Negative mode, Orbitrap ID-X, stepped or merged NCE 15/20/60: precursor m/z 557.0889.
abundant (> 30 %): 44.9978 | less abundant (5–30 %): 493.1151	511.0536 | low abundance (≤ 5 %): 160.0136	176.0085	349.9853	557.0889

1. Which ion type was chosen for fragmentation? [M+HCOO]-
2. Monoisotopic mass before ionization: 512.0897
3. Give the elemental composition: C22H20ClF3N4O3S
4. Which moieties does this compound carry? amide; sulfonamide; benzene ring; piperazine; pyrazole; trifluoromethyl; aryl chloride
5. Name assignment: Smurf1-IN-A01
6. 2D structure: N1(C(=O)c2ccc(-n3nccc3C)cc2)CCN(S(=O)(=O)c2ccc(Cl)c(C(F)(F)F)c2)CC1
